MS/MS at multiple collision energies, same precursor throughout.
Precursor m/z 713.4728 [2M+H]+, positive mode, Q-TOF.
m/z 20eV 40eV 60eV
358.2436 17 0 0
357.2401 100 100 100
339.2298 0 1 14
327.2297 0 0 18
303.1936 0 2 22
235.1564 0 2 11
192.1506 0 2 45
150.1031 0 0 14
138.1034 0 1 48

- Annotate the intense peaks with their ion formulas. 357.2401 C19H29N6O+, 339.2298 C19H27N6+, 327.2297 C18H27N6+, 303.1936 C15H23N6O+, 235.1564 C12H19N4O+, 192.1506 C11H18N3+, 150.1031 C8H12N3+, 138.1034 C7H12N3+
- What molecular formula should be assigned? C19H28N6O
- Resolved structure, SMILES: c1cc(C2OCCC2NCc2nnc3n2CCCCC3)n(CC2CC2)n1
